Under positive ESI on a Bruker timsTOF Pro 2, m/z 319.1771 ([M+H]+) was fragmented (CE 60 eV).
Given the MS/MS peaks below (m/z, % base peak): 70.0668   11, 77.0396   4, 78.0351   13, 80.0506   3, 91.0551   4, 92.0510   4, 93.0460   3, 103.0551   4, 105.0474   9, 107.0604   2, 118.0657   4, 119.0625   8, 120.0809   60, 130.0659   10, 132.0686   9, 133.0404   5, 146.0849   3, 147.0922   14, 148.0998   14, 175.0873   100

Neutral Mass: 318.1692
Fragments: 175.0873 C10H11N2O+; 148.0998 C9H12N2+; 147.0922 C9H11N2+; 78.0351 C5H4N+; 70.0668 C4H8N+
Formula: C16H22N4O3
Rdbe: 8
Groups: amide; methoxy; aniline nitrogen; pyridine; pyrrolidine
Smiles: COC1CC(C(N)=O)N(C(=O)c2ccc(N3CCCC3)nc2)C1
Name: (2S,4S)-4-methoxy-1-[6-(pyrrolidin-1-yl)pyridine-3-carbonyl]pyrrolidine-2-carboxamide
